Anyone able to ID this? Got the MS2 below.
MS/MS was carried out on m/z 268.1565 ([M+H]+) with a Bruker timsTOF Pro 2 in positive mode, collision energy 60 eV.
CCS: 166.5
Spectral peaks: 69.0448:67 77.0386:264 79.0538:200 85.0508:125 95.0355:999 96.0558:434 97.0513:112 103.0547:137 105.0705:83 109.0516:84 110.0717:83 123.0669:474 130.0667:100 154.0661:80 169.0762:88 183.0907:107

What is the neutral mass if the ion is [M+H]+? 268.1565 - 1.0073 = 267.1492 Da.
Searched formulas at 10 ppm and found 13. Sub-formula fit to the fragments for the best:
C12H18FN5O -1.2 ppm, 92%
C15H17N5 +3.1 ppm, 100%
C11H22FNO5 +3.8 ppm, 49%
C14H21NO4 +8.1 ppm, 74%
C12H21N5S -9.5 ppm, 92%
Looks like C15H17N5 is the answer: fragments fit, +3.1 ppm, RDBE 10.
Fragment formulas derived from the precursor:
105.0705 C8H9+, loss of C7H9N5
103.0547 C8H7+, loss of C7H11N5
79.0538 C6H7+, loss of C9H11N5
77.0386 C6H5+, loss of C9H13N5; phenyl
Identification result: 5-ethyl-N-(4-ethylphenyl)-[1,2,4]triazolo[1,5-a]pyrimidin-7-amine (C15H17N5) with SMILES c1c(CC)nc2ncnn2c1Nc1ccc(CC)cc1.
